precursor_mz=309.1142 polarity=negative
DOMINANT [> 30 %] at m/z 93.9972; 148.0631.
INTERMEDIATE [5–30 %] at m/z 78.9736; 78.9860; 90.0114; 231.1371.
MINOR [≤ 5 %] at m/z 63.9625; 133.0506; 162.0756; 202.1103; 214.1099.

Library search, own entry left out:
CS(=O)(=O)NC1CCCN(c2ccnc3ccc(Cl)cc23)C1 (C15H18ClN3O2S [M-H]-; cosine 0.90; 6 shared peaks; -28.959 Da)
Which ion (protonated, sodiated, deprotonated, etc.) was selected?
[M-H]-
Which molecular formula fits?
C12H18N6O2S
Top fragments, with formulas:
231.1371 C11H15N6-; 148.0631 C6H6N5-; 93.9972 CH4NO2S-; 78.9860 CH3O2S-; 78.9736 HNO2S-
Which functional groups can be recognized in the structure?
sulfonamide; piperidine; pyrazole; pyrimidine
Output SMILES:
Cn1ncc2c(N3CCCC(NS(C)(=O)=O)C3)ncnc21
MS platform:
Bruker timsTOF Pro 2
CE:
40 eV
CCS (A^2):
172.2
